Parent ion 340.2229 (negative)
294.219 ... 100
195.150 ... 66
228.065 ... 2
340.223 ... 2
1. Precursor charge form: [M+HCOO]-
2. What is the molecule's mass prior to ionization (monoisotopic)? 295.2260
3. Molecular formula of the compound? C16H29N3O2
4. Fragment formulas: 294.219 C16H28N3O2-, 195.150 C11H19N2O-
5. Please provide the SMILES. CC(C)CNC(=O)N1CCCC(CC(=O)NCC2CC2)C1
6. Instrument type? Bruker timsTOF Pro 2
7. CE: 20 eV
8. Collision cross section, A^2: 184.7
